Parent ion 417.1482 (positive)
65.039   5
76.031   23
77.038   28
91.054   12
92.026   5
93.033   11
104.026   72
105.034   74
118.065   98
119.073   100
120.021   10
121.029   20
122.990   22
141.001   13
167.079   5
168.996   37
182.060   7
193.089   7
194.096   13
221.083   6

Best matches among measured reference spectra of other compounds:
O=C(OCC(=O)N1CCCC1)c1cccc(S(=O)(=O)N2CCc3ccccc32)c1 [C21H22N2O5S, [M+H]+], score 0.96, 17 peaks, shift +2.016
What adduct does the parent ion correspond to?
[M+H]+
Elemental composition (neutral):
C21H24N2O5S
Report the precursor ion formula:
C21H25N2O5S+
Annotated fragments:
168.996 C7H5O3S+; 122.990 C6H3OS+; 119.073 C8H9N+; 118.065 C8H8N+; 105.034 C7H5O+; 104.026 C7H4O+; 77.038 C6H5+; 76.031 C6H4+
Write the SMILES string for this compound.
CC(C)(C)NC(=O)COC(=O)c1cccc(S(=O)(=O)N2CCc3ccccc32)c1
Which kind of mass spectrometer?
Bruker timsTOF Pro 2
Collision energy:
60 eV
CCS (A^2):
205.2
